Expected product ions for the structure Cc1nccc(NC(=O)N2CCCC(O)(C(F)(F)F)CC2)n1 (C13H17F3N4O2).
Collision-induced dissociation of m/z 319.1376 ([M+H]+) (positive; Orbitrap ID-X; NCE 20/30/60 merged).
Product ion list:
84.0805 7 C5H10N+
110.0710 10 C5H8N3+
111.0550 9 C5H7N2O+
124.1119 7
136.0503 100 C6H6N3O+
184.0944 38 C7H13F3NO+
210.0739 7 C8H11F3NO2+
319.1375 71 C13H18F3N4O2+
